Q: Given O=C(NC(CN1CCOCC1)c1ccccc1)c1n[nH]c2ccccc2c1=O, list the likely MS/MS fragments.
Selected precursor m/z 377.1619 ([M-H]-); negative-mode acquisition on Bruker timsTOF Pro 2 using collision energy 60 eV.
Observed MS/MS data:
strong (>30%): 116.037 145.041 [C8H5N2O-]
medium (5-30%): 115.030 [C7H3N2-] 233.071
CCS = 207.6
